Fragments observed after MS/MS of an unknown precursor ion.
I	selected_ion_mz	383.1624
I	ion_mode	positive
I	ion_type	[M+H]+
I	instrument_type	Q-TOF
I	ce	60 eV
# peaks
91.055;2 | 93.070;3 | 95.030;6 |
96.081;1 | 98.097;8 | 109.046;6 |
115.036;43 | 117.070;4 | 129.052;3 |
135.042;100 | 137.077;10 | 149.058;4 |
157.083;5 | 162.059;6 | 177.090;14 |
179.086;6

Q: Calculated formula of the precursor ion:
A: C16H26F3N2O3S+
Q: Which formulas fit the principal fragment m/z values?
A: 177.090 C9H12F3+; 162.059 C6H12NO2S+; 149.058 C7H8F3+; 135.042 C6H6F3+; 98.097 C6H12N+
Q: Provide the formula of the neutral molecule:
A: C16H25F3N2O3S
Q: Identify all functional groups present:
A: amide, sulfonamide, piperidine, trifluoromethyl
Q: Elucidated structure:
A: NS(=O)(=O)CC1CCCN(C(=O)C2C3CCC(CC3)C2C(F)(F)F)C1
